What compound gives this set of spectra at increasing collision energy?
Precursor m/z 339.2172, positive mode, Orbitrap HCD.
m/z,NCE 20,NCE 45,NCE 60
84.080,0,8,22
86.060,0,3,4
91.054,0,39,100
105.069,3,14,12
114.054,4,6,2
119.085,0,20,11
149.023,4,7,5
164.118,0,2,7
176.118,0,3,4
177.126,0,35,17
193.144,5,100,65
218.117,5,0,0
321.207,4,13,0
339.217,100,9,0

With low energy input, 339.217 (C20H27N4O+) is the prominent product ion; with high energy input, 91.054 (C7H7+) is.
{"adduct": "[M+H]+", "fragments": "321.207 C20H25N4+, 193.144 C10H17N4+, 177.126 C10H15N3+, 119.085 C9H11+, 105.069 C8H9+, 91.054 C7H7+, 84.080 C5H10N+", "formula": "C20H26N4O", "smiles": "CCC(C(=O)NCc1nccc(N2CCCCC2)n1)c1ccccc1"}
